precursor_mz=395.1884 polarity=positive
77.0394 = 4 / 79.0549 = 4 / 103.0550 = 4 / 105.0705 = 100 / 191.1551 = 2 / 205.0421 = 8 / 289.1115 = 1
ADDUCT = [M+H]+
NEUTRAL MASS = 394.1805
FORMULA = C22H23FN4O2
SMILES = Cc1ccccc1CN1CCN(C(=O)c2nn(-c3ccc(F)cc3)cc2O)CC1
NAME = 1-(4-fluorophenyl)-3-{4-[(2-methylphenyl)methyl]piperazine-1-carbonyl}-1H-pyrazol-4-ol
INSTRUMENT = Bruker timsTOF Pro 2
COLLISION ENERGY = 40 eV
CCS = 203.1
